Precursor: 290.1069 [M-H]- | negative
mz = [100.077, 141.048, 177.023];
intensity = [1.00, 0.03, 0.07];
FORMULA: C15H18ClN3O
FRAGMENTS: 177.023 C9H6ClN2-; 100.077 C5H10NO-
SMILES: CC(C)(C)C(=O)NCc1nc(-c2ccc(Cl)cc2)c[nH]1
INSTRUMENT: Bruker timsTOF Pro 2
COLLISION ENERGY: 60 eV
CCS: 176.0
